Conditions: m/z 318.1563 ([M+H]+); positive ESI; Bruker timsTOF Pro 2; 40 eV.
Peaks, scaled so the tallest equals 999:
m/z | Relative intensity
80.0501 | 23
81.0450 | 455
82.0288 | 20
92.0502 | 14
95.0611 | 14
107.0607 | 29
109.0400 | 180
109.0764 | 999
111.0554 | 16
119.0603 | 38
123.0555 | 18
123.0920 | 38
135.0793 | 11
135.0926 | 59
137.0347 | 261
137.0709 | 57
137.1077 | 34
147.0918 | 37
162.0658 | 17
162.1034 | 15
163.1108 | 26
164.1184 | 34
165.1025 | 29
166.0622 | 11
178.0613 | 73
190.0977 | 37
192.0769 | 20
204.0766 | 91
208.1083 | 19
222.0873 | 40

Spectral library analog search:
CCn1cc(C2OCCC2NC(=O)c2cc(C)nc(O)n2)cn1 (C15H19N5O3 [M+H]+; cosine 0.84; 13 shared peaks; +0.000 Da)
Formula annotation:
C15H19N5O3
Precursor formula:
C15H20N5O3+
Major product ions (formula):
204.0766 C10H10N3O2+, 178.0613 C8H8N3O2+, 137.0709 C7H9N2O+, 137.0347 C6H5N2O2+, 135.0926 C8H11N2+, 109.0764 C6H9N2+, 109.0400 C5H5N2O+, 81.0450 C4H5N2+
What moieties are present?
amide, methoxy, pyrazole
Structure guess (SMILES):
CCn1cc(C2OCCC2NC(=O)c2ccc(OC)nn2)cn1
